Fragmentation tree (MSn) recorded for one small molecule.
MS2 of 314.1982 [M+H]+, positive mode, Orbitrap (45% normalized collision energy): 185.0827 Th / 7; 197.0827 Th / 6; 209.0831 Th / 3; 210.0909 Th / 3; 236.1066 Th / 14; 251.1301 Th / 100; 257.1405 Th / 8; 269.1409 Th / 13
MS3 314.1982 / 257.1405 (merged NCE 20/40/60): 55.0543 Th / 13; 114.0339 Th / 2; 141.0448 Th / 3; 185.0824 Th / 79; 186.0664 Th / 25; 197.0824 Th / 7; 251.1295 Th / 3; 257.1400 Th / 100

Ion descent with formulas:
C17H24N5O+, minus C3H7N gives C14H17N4O+
Question: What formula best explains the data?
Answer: C17H23N5O
Question: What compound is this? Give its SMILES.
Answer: CCNCc1nc2c(N)nc3ccccc3c2n1CC(C)(C)O
Question: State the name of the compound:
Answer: Gardiquimod
